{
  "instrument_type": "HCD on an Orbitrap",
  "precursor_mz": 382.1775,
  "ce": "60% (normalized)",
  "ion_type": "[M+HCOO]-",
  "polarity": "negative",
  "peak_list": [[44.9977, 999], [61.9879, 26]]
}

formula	C20H23N3O2
groups	lactam; urea; benzene ring
smiles	C1C(=O)N(c2ccc(C)cc2)CC1CNC(=O)NCc1ccccc1
